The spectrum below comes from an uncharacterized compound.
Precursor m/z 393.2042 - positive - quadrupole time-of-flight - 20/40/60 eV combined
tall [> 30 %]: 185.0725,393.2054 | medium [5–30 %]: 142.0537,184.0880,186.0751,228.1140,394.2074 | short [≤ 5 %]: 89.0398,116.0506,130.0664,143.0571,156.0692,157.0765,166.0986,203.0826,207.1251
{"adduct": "[M+H]+", "neutral_mass": "392.1961", "precursor_ion": "C21H25N6O2+", "fragments": "228.1140 C13H14N3O+; 185.0725 C11H9N2O+; 142.0537 C9H6N2+", "formula": "C21H24N6O2", "rdbe": "13", "groups": "amide, methoxy, aniline nitrogen, benzene ring, piperazine, pyrazole, pyrimidine", "smiles": "COc1cc(C)nc(N2CCN(C(=O)c3cc(C)n(-c4ccccc4)n3)CC2)n1"}
